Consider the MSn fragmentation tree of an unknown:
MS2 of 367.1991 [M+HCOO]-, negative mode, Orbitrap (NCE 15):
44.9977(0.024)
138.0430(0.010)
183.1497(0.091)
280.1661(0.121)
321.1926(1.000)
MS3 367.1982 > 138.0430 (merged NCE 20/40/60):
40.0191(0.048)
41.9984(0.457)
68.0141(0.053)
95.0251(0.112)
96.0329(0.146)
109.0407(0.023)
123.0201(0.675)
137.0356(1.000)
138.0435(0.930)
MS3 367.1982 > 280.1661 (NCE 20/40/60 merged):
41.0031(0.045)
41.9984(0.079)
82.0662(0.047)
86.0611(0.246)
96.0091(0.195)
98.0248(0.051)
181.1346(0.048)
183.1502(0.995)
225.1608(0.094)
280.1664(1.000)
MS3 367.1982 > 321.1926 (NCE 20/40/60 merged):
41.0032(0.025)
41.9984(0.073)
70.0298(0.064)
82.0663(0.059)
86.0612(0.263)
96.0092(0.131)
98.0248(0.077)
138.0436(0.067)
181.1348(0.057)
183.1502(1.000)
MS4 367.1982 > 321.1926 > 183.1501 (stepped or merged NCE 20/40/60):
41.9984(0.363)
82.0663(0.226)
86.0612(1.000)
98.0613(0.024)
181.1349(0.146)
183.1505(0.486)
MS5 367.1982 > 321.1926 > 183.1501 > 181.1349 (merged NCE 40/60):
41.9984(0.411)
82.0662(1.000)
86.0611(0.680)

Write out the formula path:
C17H27N4O5- -(C11H21N2O3)-> C6H6N2O2-
C17H27N4O5- -(C3H5NO2)-> C14H22N3O3-
C17H27N4O5- -(CH2O2)-> C16H25N4O3- -(C6H6N2O2)-> C10H19N2O- -(H2)-> C10H17N2O-
{"formula": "C16H26N4O3", "smiles": "Cc1noc(C)c1NC(=O)N1CCCC(CNC(=O)C(C)C)C1"}
